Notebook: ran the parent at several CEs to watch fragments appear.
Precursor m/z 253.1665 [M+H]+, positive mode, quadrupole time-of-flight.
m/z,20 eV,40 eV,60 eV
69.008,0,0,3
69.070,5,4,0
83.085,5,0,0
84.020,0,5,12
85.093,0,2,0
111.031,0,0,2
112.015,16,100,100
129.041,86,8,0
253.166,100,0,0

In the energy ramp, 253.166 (C12H21N4O2+) starts as the base peak and 112.015 (C3H2N3O2+) ends as it.
Fragments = 129.041 C3H5N4O2+; 112.015 C3H2N3O2+; 84.020 C2H2N3O+
Formula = C12H20N4O2
Smiles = [nH]1[nH]c(=O)nc1C(=O)NCC1CCCCCCC1
